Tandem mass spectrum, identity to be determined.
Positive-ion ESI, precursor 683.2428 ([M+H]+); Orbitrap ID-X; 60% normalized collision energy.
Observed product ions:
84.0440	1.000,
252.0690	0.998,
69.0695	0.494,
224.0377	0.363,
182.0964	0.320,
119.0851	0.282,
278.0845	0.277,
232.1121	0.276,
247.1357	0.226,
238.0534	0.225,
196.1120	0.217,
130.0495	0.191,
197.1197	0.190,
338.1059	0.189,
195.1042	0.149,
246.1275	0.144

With [M+H]+ as the ion type, we get M = 683.2428 - 1.0073 = 682.2355.
5 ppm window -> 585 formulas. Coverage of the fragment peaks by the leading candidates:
C29H37F6N4O6P 0.0 ppm, 100%
C31H38N8O6S2 -0.1 ppm, 100%
C35H42N2O8S2 -4.0 ppm, 100%
Equal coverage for C35H42N2O8S2 and C31H38N8O6S2 in the MS/MS; the formula we report is C35H42N2O8S2 (-4.0 ppm, RDBE 16).
Formulas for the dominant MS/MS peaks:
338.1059 C16H20NO5S+, loss of C19H23NO3S
278.0845 C14H16NO3S+, loss of C21H27NO5S
252.0690 C12H14NO3S+, loss of C23H29NO5S
238.0534 C11H12NO3S+, loss of C24H31NO5S
224.0377 C10H10NO3S+, loss of C25H33NO5S
196.1120 C14H14N+, loss of C21H29NO8S2
182.0964 C13H12N+, loss of C22H31NO8S2
119.0851 C9H11+, loss of C26H32N2O8S2
69.0695 C5H9+, loss of C30H34N2O8S2
Annotation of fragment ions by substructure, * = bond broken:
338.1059 *C1=[N+](CCCCCC(=O)O)c2ccc(S(=O)(=O)O)cc2C1(C)C
278.0845 *C=CC1=[N+](CC*)c2ccc(S(=O)(=O)O)cc2C1(C)C
252.0690 *CC[N+]1=C(*)C(C)(C)c2cc(S(=O)(=O)O)ccc21
238.0534 *C[N+]1=C(*)C(C)(C)c2cc(S(=O)(=O)O)ccc21
ID: CCN1C(=CC=CC=CC=CC2=[N+](CCCCCC(=O)O)c3ccc(S(=O)(=O)O)cc3C2(C)C)C(C)(C)c2cc(S(=O)(=O)[O-])ccc21  FORMULA: C35H42N2O8S2
